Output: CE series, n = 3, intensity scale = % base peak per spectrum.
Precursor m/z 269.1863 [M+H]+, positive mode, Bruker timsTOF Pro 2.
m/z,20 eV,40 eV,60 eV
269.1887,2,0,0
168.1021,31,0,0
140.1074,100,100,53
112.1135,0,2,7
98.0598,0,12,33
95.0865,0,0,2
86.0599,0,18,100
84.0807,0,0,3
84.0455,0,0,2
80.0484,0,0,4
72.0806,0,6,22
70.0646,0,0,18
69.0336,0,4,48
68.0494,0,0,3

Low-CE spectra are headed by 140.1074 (C8H14NO+); high-CE spectra are headed by 86.0599 (C4H8NO+).
1. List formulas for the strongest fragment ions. 168.1021 C9H14NO2+, 140.1074 C8H14NO+, 98.0598 C5H8NO+, 86.0599 C4H8NO+, 72.0806 C4H10N+, 70.0646 C4H8N+, 69.0336 C4H5O+
2. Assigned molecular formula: C14H24N2O3
3. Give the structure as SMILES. CC(C)C(C(=O)NCC1CCCO1)N1CCCC1=O
4. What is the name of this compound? 3-methyl-N-{[(2R)-oxolan-2-yl]methyl}-2-(2-oxopyrrolidin-1-yl)butanamide
